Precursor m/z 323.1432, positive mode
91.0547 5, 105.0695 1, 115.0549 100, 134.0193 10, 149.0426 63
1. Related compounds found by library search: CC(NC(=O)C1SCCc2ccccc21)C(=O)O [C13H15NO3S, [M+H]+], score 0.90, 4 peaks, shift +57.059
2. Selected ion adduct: [M+H]+
3. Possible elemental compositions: C16H19F5O (+1.0 ppm), C16H22N2O3S (+2.5 ppm), C13H18N6O4 (-9.4 ppm); 45 CHNOPSFCl formulas within 10 ppm
4. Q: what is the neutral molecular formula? C16H22N2O3S
5. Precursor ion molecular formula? C16H23N2O3S+
6. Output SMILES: CN(C)CCN(CC(=O)O)C(=O)C1SCCc2ccccc21
7. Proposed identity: 2-[1-(3,4-dihydro-1H-2-benzothiopyran-1-yl)-N-[2-(dimethylamino)ethyl]formamido]acetic acid
8. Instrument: Bruker timsTOF Pro 2
9. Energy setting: 60 eV
10. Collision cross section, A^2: 171.9
